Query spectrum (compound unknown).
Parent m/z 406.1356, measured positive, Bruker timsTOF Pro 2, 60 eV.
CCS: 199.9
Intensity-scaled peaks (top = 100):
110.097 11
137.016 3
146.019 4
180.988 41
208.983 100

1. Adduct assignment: [M+H]+
2. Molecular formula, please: C20H24ClN3O2S
3. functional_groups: amide; tertiary amine; benzene ring; piperidine; pyrrolidine; thiophene; aryl chloride
4. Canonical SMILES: Cc1ccc2c(Cl)c(C(=O)N3CCC(N4CCCC4C(N)=O)CC3)sc2c1
